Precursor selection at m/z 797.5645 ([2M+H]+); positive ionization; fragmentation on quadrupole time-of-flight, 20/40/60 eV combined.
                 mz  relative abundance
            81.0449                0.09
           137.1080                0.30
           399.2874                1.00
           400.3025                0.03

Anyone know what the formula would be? C22H34N6O. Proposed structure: Cc1c(C(=O)N2CCN(Cc3cnn(C(C)(C)C)c3)CC2)cnn1C1CCCC1.
